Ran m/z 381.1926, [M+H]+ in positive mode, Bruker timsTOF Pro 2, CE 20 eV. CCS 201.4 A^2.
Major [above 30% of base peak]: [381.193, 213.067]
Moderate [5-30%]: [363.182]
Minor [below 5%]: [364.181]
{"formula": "C21H24N4O3", "groups": "amide, lactam, benzene ring, piperidine", "smiles": "O=C1CC(C2CCCCN2C(=O)c2ccc(-c3nc(C4CC4)no3)cc2)CN1"}
